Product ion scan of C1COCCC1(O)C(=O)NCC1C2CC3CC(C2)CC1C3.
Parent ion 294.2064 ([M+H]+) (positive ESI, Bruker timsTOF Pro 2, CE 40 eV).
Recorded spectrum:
93.0703 3 C7H9+
98.0603 20 C5H8NO+
107.0859 3 C8H11+
149.1329 22 C11H17+
166.1592 3 C11H20N+
178.1595 7 C12H20N+
246.1858 100 C16H24NO+
276.1962 4 C17H26NO2+
294.2067 3 C17H28NO3+
Ion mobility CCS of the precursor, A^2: 175.2
